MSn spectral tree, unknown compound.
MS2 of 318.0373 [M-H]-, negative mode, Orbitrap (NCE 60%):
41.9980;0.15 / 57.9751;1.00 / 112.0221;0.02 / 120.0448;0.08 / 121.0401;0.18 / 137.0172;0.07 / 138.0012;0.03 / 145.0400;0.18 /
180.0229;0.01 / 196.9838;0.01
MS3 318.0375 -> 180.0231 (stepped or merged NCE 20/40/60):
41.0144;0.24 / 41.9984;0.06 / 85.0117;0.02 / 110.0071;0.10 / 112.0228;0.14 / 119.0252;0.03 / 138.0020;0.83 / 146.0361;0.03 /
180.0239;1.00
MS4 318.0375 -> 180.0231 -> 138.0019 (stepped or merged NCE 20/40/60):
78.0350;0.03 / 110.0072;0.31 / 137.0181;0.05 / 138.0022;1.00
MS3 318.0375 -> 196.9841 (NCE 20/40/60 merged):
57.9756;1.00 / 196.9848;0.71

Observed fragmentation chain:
C14H12N3O2S2- -(C7H7NO)-> C7H5N2OS2-
Based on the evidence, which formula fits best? C14H13N3O2S2. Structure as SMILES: Cc1cc(C(N)=O)c(NC(=S)NC(=O)c2ccccc2)s1.
